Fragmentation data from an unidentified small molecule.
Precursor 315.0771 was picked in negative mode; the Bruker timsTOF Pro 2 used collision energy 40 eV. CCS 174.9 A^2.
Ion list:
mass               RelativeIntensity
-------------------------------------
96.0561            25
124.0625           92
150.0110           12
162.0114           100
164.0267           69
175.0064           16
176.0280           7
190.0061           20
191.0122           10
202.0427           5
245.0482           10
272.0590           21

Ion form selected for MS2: [M-H]-
State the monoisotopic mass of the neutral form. 316.0839
Annotate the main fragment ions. 190.0061 C10H5ClNO-; 164.0267 C9H7ClN-; 162.0114 C9H5ClN-; 150.0110 C8H5ClN-; 124.0625 C4H6N5-
Assigned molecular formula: C14H13ClN6O
Compound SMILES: [nH]1nnnc1C1(NC(=O)Cc2c[nH]c3cc(Cl)ccc23)CC1
Chemical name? 2-(6-chloro-1H-indol-3-yl)-N-[1-(1H-1,2,3,4-tetrazol-5-yl)cyclopropyl]acetamide
